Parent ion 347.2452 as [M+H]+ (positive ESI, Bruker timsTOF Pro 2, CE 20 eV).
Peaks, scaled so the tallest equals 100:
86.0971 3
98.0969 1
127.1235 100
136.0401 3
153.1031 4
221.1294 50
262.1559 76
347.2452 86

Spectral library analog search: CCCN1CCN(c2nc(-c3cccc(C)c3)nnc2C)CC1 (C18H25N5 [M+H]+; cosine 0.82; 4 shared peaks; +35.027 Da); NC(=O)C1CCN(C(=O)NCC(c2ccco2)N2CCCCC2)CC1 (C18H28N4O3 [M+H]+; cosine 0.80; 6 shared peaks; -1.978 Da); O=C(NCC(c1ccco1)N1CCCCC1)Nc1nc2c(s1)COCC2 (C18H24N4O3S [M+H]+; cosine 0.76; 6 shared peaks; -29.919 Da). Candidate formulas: C19H30N4O2 (+3.0 ppm), C19H38OS2 (+4.4 ppm), C16H34N4O2S (-6.7 ppm), C14H30F4N4O (+6.8 ppm); 15 CHNOPSFCl formulas within 10 ppm. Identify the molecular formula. C19H30N4O2. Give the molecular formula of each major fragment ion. 262.1559 C14H20N3O2+, 221.1294 C12H17N2O2+, 127.1235 C7H15N2+. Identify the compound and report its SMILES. N1(C(CNC(=O)N2CCN(C3CC3)CC2)c2ccco2)CCCCC1.
